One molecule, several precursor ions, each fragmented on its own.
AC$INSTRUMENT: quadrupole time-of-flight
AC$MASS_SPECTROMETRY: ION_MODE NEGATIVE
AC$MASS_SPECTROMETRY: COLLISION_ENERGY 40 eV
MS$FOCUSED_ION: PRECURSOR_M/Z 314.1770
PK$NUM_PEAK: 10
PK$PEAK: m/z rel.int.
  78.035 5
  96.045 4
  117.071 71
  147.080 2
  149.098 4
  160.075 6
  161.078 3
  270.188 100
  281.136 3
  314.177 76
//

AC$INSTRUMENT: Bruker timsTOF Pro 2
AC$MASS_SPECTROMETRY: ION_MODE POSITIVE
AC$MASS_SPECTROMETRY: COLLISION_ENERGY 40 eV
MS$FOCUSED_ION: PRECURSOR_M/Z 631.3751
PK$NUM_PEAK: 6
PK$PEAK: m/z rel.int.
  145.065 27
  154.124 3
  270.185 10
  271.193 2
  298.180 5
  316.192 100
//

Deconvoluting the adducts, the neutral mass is 315.1843 from 314.1770 as [M-H]-, 315.1839 from 631.3751 as [2M+H]+.
Q: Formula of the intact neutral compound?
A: C19H25NO3
Q: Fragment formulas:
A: from the [M-H]- precursor, 270.188 C18H24NO-; 160.075 C10H10NO-; 117.071 C9H9-; 96.045 C5H6NO-; 78.035 C5H4N-
Q: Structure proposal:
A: CC(C)(C(=O)O)C1CCCN(C(=O)c2cccc(C3CC3)c2)C1
